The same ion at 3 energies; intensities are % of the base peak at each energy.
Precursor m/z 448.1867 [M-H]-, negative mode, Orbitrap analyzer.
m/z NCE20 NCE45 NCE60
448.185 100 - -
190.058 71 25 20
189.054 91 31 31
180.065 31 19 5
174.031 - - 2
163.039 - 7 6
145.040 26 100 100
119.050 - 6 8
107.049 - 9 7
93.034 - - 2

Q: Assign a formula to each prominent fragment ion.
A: 180.065 C9H10NO3-
Q: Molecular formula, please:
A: C25H27N3O5
Q: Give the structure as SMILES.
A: O=C(NC(Cc1ccc(O)cc1)C(=O)O)C1CCC(Cn2cnc3ccccc3c2=O)CC1
